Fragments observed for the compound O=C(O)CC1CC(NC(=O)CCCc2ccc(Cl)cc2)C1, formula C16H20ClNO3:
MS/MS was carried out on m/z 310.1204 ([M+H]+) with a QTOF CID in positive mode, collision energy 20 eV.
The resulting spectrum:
112.0763 (100, C6H10NO+), 310.1215 (24, C16H21ClNO3+), 181.0422 (19, C10H10ClO+), 130.0870 (12, C6H12NO2+), 198.0688 (5, C10H13ClNO+)
CCS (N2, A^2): 172.3
